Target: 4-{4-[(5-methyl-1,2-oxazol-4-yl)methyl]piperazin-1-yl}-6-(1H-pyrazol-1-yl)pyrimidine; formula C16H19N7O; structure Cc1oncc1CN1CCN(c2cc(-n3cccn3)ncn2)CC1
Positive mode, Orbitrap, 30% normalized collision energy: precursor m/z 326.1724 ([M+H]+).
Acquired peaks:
Intense: 96.0442 [C5H6NO+] 188.0931 [C9H10N5+] 231.1354 [C11H15N6+]
Moderate: 54.0337 [C3H4N+] 326.1721 [C16H20N7O+]
Faint: 43.0178 214.1090 [C11H12N5+] 229.1199 [C11H13N6+]
